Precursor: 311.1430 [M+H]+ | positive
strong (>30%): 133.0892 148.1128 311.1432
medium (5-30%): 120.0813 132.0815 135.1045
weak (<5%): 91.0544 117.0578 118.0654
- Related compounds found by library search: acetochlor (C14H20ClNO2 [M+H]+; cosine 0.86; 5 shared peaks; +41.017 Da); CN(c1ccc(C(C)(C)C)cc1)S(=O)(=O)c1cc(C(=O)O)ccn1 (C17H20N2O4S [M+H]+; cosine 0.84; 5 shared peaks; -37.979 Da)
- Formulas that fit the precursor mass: C15H22N2O3S (+2.0 ppm), C14H27ClO3S (-3.9 ppm), C11H21F2N4O2P (-4.2 ppm), C11H22N2O8 (-6.1 ppm); 37 CHNOPSFCl formulas within 10 ppm
- Molecular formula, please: C15H22N2O3S
- Major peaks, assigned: 148.1128 C10H14N+; 133.0892 C9H11N+; 120.0813 C8H10N+
- Key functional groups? amide, sulfone, aniline nitrogen, benzene ring
- Please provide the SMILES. CCc1cccc(C)c1NCC(=O)NC1CCS(=O)(=O)C1
- Which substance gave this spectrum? N-(1,1-dioxo-1lambda6-thiolan-3-yl)-2-[(2-ethyl-6-methylphenyl)amino]acetamide
- Which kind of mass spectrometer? Bruker timsTOF Pro 2
- Which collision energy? stepped 20/40/60 eV
- CCS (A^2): 176.6
